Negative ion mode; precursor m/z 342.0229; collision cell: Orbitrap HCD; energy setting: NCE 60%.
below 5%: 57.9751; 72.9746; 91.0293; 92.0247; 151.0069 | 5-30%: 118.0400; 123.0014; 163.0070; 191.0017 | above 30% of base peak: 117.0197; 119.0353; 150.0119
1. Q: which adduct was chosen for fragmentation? [M-H]-
2. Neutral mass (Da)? 343.0310
3. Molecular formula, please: C13H9N7OS2
4. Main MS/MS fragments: 163.0070 C6H3N4S-; 150.0119 C6H4N3S-; 119.0353 C5H3N4-; 117.0197 C5HN4-; 72.9746 C2HOS-
5. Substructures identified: amide, thioether, benzene ring, imidazole, pyrimidine
6. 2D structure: O=C(CSc1ncnc2nc[nH]c12)Nc1cccc2nsnc12
